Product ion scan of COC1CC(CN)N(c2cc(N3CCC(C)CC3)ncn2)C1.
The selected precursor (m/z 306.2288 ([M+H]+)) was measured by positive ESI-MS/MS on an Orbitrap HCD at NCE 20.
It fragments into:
big peaks (above 30% of base peak) at m/z 306.2291.
mid-size peaks (5-30%) at m/z 289.2027.
